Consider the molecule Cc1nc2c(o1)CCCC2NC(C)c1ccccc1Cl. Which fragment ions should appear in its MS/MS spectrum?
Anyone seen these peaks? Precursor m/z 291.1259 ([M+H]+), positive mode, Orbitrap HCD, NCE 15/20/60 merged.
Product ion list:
strong (>30%): 67.054 136.076
medium (5-30%): 65.038 95.049
weak (<5%): 108.081 139.031
